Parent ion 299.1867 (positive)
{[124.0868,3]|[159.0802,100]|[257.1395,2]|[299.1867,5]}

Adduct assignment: [M+H]+. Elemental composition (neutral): C17H22N4O. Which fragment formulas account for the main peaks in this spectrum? 159.0802 C11H11O+. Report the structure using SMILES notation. CC(C)n1cnnc1CNC(=O)c1ccc2c(c1)CCCC2. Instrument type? Orbitrap ID-X. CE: 30% (normalized).
